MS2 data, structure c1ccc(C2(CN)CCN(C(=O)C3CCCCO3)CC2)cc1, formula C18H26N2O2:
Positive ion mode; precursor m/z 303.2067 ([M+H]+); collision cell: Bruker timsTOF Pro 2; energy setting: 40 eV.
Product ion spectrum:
67.0542 162 C5H7+
70.0651 39 C4H8N+
82.0646 39 C5H8N+
85.0648 999 C5H9O+
91.0539 102 C7H7+
105.0700 95 C8H9+
117.0700 51 C9H9+
129.0702 157 C10H9+
132.0808 169 C9H10N+
145.1019 131 C11H13+
146.0970 46 C10H12N+
157.1017 72 C12H13+
172.1126 58 C12H14N+
174.1285 731 C12H16N+
